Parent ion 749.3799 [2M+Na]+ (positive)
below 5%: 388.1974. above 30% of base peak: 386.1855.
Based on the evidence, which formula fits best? C22H25N3O2. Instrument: Bruker timsTOF Pro 2. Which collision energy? 20 eV. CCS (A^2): 269.8.
